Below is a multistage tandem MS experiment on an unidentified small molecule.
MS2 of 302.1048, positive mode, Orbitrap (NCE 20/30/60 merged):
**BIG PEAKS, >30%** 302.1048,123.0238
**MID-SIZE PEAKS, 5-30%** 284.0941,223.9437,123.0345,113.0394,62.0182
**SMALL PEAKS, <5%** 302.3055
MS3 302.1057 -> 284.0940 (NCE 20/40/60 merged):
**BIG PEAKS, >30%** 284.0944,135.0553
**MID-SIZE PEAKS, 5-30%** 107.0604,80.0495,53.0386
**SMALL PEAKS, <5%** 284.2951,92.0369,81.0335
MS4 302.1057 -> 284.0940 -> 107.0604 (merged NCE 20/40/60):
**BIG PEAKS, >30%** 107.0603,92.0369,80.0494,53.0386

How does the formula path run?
C14H13FN5O2+ -(H2O)-> C14H11FN5O+
{"adduct": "[M+H]+", "formula": "C14H12FN5O2", "smiles": "C(=O)(Nc1nc2nc(C)c(C)c(=O)n2[nH]1)c1ccccc1F"}
